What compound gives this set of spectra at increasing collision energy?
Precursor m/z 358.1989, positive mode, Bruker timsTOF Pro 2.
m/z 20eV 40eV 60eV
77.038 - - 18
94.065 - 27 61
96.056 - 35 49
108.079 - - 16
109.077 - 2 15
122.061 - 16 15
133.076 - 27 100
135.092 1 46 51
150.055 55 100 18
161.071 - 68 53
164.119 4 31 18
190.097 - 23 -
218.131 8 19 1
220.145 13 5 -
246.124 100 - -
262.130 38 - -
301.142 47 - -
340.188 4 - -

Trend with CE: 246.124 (C13H16N3O2+) dominant early, 133.076 (C8H9N2+) dominant late.
adduct	[M+H]+
fragments	301.142 C14H17N6O2+, 262.130 C12H16N5O2+, 246.124 C13H16N3O2+, 220.145 C12H18N3O+, 218.131 C12H16N3O+, 190.097 C10H12N3O+, 164.119 C9H14N3+, 161.071 C9H9N2O+
formula	C17H23N7O2
smiles	Cc1c(C2C(C(=O)NCc3ncn(C)n3)CC(=O)N2C2CC2)cnn1C
